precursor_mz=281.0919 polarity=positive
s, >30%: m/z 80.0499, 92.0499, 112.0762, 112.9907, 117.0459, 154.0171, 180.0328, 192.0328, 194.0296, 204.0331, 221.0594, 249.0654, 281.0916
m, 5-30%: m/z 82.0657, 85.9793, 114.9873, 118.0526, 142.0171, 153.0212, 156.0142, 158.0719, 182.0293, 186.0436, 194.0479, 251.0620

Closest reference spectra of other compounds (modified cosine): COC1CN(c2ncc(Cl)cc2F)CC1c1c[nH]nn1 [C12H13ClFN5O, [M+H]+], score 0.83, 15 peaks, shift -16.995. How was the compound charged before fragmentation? [M+H]+. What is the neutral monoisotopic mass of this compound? 280.0839. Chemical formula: C11H13ClN6O. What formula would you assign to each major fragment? 249.0654 C10H10ClN6+; 192.0328 C9H7ClN3+; 180.0328 C8H7ClN3+; 154.0171 C6H5ClN3+; 80.0499 C5H6N+. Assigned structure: C1C(c2c[nH]nn2)C(OC)CN1c1ncc(Cl)cn1. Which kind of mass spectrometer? Bruker timsTOF Pro 2. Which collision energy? stepped 20/40/60 eV. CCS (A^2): 161.4.
